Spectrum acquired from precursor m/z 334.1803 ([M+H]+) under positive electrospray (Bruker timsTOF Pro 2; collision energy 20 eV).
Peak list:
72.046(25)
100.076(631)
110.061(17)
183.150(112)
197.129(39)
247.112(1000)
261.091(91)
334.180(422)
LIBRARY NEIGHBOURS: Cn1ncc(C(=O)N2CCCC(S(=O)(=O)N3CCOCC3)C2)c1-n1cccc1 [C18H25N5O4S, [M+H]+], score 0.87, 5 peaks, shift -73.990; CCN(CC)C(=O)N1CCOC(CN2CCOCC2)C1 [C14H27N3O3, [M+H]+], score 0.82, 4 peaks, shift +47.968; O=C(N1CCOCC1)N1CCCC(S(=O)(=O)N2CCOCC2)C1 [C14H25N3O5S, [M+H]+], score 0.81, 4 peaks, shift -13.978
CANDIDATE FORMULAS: C14H25ClFN5O (-0.4 ppm), C14H27N3O4S (+2.4 ppm), C17H23F4NO (+4.3 ppm), C14H27F4NOS (-5.8 ppm), C9H25F2N7O2S (-8.5 ppm); 33 CHNOPSFCl formulas within 10 ppm
FORMULA: C14H27N3O4S
FRAGMENTS: 247.112 C10H19N2O3S+; 183.150 C10H19N2O+; 100.076 C5H10NO+
RDBE: 3
SMILES: CCN(CC)C(=O)N1CCCC(S(=O)(=O)N2CCOCC2)C1
